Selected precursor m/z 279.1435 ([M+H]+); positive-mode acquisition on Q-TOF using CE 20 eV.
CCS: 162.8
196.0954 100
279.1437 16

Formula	C11H17F3N4O
Smiles	FC(F)(F)C1CN(Cc2nncn2C)CC(C)(C)O1
Name	2,2-dimethyl-4-[(4-methyl-4H-1,2,4-triazol-3-yl)methyl]-6-(trifluoromethyl)morpholine
